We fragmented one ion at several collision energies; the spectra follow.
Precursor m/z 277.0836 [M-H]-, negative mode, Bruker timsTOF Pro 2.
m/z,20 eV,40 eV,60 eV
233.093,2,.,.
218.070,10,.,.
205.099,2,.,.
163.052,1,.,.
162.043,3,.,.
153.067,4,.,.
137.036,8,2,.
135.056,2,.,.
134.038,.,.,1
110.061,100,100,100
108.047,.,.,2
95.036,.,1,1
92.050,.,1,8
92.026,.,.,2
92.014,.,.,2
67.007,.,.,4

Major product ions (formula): 110.061 C6H8NO-. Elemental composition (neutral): C13H14N2O5. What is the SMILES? CC(C)c1cc(C(=O)NCc2ccc(C(=O)O)o2)no1. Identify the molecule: 5-({[5-(propan-2-yl)-1,2-oxazol-3-yl]formamido}methyl)furan-2-carboxylic acid.
